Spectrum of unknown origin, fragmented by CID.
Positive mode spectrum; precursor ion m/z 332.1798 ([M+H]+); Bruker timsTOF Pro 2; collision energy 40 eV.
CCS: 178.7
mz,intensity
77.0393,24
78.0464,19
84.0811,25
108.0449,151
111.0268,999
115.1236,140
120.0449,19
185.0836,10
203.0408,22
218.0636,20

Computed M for [M+H]+: 332.1798 - 1.0073 = 331.1725
Elemental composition C18H25N3OS (+2.1 ppm, RDBE 8), picked from 34 formulas within 10 ppm.
What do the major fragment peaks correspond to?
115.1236 C6H15N2+, loss of C12H11NOS
111.0268 C6H7S+, loss of C12H19N3O
108.0449 C6H6NO+, loss of C12H20N2S
Annotated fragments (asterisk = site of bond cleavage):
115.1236 *N(C)CC1CCN(*)C1
111.0268 *Cc1ccc(C)s1
108.0449 *C(=O)c1c[nH]cc1C
The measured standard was N,4-dimethyl-N-({1-[(5-methylthiophen-2-yl)methyl]pyrrolidin-3-yl}methyl)-1H-pyrrole-3-carboxamide (C18H25N3OS), SMILES c1(C)ccc(CN2CCC(CN(C)C(=O)c3c[nH]cc3C)C2)s1.
